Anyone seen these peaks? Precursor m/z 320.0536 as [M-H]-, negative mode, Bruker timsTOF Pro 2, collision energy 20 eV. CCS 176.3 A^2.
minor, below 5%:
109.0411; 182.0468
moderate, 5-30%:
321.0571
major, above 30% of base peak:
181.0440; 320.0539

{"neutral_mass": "321.0606", "candidate_formulas": "C14H15N3O2S2 (+1.0 ppm), C9H7F4N7O2 (+3.6 ppm), C11H8FN7O4 (-4.1 ppm), C14H7F4N5 (-9.0 ppm); 76 CHNOPSFCl formulas within 10 ppm", "formula": "C14H15N3O2S2", "fragments": "181.0440 C8H9N2OS-", "smiles": "c1(CNC(=O)Cc2csc(NC(=O)C3CC3)n2)cccs1"}
